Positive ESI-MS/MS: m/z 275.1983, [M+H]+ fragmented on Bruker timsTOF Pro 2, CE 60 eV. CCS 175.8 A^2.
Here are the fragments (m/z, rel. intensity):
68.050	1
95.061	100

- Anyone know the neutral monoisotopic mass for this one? 274.1906
- PRECURSOR_FORMULA: C14H23N6+
- Which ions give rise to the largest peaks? 95.061 C5H7N2+
- m/z 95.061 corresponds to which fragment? C5H7N2+
- Loss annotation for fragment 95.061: C9H16N4
- Determine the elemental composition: C14H22N6
- Anyone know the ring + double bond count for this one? 7
- Which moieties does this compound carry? secondary amine; pyrazole
- Best-matching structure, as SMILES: Cn1cc(Cn2cc(CNC3CCCCC3)nn2)cn1
- Which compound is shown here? N-({1-[(1-methyl-1H-pyrazol-4-yl)methyl]-1H-1,2,3-triazol-4-yl}methyl)cyclohexanamine
